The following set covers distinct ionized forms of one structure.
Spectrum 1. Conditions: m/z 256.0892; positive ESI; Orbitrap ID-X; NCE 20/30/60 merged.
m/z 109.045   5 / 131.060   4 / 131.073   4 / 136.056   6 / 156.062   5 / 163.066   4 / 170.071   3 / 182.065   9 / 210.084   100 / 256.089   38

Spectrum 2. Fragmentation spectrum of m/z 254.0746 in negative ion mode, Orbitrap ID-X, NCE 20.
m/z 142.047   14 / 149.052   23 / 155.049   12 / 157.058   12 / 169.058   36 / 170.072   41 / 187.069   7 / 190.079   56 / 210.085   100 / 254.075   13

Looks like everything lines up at 255.0819 from 256.0892 as [M+H]+, 255.0819 from 254.0746 as [M-H]- neutral.
FORMULA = C11H11F2N3O2
FRAGMENTS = from the [M+H]+ precursor, 210.084 C10H10F2N3+, 170.071 C10H8N3+, 163.066 C9H8FN2+, 131.060 C8H7N2+
SMILES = Cc1cc(C(F)F)c2c(C)nn(CC(=O)O)c2n1
